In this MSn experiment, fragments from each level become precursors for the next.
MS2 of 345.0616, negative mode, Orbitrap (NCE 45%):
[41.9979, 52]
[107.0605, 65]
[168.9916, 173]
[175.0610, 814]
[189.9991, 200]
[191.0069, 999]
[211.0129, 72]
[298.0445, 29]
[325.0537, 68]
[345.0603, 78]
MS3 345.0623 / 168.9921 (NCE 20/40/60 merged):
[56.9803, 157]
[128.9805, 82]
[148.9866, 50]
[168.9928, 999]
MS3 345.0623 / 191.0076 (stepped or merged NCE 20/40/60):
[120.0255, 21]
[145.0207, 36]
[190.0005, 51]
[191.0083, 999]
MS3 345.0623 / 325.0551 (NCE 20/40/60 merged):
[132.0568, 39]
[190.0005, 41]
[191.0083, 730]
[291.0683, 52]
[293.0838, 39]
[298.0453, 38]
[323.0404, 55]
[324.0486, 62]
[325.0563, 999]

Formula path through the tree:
C16H11F2N4OS-, minus C7H7FN2O gives C9H4FN2S-
C16H11F2N4OS-, minus FH gives C16H10FN4OS-
Question: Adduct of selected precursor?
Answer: [M-H]-
Question: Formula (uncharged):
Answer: C16H12F2N4OS
Question: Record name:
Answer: N-[4-(2,4-Difluorophenyl)-1,3-thiazol-2-yl]-5,6-dimethylpyrimidine-4-carboxamide
Question: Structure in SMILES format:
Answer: c1(F)ccc(-c2csc(NC(=O)c3ncnc(C)c3C)n2)c(F)c1
